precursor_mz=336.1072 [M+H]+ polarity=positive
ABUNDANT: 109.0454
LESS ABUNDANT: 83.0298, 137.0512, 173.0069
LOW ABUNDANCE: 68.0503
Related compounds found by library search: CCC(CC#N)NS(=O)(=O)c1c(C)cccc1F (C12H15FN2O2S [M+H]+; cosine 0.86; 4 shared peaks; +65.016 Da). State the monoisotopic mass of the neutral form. 335.0991. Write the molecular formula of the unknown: C17H18FNO3S. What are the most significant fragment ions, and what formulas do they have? 173.0069 C7H6FO2S+, 109.0454 C7H6F+. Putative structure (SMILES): Cc1ccc(S(=O)(=O)N2CCC(Oc3ccccc3)C2)cc1F. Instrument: Bruker timsTOF Pro 2. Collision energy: 40 eV. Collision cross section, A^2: 174.5.
